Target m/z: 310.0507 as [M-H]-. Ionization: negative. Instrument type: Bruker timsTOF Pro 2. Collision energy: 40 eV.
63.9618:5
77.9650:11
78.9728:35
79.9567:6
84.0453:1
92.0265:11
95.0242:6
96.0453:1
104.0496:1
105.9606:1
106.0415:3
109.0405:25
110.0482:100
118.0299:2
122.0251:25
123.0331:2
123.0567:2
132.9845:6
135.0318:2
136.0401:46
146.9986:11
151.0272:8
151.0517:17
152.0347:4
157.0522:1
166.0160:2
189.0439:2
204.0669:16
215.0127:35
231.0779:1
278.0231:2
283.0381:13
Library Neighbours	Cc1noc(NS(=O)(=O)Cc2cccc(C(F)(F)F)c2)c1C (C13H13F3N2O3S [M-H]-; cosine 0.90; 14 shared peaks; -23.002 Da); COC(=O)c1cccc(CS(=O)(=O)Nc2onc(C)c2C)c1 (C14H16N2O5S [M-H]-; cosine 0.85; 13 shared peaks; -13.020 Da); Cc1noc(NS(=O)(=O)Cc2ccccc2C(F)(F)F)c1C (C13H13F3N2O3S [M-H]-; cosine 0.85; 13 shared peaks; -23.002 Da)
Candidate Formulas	C18H11F2NS (-0.2 ppm), C12H13N3O5S (+1.2 ppm), C14H10N5O2P (+2.5 ppm), C9H12ClF2N5O3 (-5.5 ppm), C10H16ClFN3O3P (-7.1 ppm); 68 CHNOPSFCl formulas within 10 ppm
Formula	C12H13N3O5S
Fragments	215.0127 C7H7N2O4S-; 136.0401 C7H6NO2-; 122.0251 C6H4NO2-; 110.0482 C5H6N2O-; 109.0405 C5H5N2O-; 79.9567 O3S-; 78.9728 HNO2S-; 77.9650 NO2S-
Smiles	Cc1noc(NS(=O)(=O)Cc2cccc([N+](=O)[O-])c2)c1C
